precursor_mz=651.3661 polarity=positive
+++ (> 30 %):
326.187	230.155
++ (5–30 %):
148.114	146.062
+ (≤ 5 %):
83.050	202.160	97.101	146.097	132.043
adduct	[2M+H]+
formula	C19H23N3O2
fragments	326.187 C19H24N3O2+; 230.155 C15H20NO+; 148.114 C10H14N+
rdbe	10
smiles	CC1(C)C(C(=O)Nc2cccc(Cn3cccnc3=O)c2)C1(C)C
instrument	Bruker timsTOF Pro 2
collision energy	stepped 20/40/60 eV
ccs	258.2
